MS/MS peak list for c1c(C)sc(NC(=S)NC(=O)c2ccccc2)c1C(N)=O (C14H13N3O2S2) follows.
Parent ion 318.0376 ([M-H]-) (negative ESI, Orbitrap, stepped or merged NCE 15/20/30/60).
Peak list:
<mz>41.9980 57.9751 120.0449 121.0401 137.0173 138.0012 145.0400 155.0278 180.0230 196.9840 259.0539 284.0492 318.0372</mz>
<intensity>10 68 8 15 5 2 12 18 8 100 6 9 20</intensity>
